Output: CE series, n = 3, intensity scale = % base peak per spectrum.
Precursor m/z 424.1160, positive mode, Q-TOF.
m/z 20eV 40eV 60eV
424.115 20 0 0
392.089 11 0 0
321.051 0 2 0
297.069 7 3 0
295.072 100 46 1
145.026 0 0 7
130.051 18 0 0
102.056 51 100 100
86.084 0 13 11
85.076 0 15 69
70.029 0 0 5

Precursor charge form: [M+H]+
Molecular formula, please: C16H20F3N3O5S
Structure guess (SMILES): COC(=O)NC(C)C(=O)N1CCN(S(=O)(=O)c2cccc(C(F)(F)F)c2)CC1
